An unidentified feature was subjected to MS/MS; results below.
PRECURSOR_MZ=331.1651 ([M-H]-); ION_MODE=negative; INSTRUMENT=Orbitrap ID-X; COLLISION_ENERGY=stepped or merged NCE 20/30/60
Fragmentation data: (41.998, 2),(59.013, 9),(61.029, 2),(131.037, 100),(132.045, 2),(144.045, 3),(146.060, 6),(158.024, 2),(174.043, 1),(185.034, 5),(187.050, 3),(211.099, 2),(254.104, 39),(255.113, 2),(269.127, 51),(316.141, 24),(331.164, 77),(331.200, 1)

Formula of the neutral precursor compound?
C18H24N2O4
Structure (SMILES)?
COc1ccc2cc(C(=O)NCC3(OCCO)CCCC3)[nH]c2c1
Compound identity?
N-((1-(2-hydroxyethoxy)cyclopentyl)methyl)-6-methoxy-1H-indole-2-carboxamide
